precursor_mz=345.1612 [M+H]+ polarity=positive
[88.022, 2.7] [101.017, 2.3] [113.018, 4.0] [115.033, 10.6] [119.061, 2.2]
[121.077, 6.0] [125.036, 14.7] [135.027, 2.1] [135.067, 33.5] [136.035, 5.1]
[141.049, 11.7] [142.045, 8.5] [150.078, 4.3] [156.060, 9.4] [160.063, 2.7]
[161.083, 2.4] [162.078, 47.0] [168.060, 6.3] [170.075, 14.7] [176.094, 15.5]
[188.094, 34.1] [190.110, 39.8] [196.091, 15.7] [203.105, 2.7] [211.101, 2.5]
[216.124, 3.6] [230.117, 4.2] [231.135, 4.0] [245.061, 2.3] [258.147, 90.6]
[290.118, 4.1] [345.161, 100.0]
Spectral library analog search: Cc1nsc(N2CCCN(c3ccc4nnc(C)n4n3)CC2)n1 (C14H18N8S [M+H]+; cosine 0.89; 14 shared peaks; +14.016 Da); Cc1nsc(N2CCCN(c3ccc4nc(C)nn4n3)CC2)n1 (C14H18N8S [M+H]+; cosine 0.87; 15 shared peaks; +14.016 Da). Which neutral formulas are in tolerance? C16H26Cl2N4 (+1.4 ppm), C13H27Cl2FN4O (-2.0 ppm), C15H20N8S (+2.2 ppm), C14H30ClFN2S2 (+4.7 ppm); 61 CHNOPSFCl formulas within 10 ppm. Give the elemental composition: C15H20N8S. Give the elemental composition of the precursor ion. C15H21N8S+. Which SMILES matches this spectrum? CCc1nsc(N2CCCN(c3ccc4nnc(C)n4n3)CC2)n1. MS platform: Bruker timsTOF Pro 2. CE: 40 eV. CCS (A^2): 172.9.
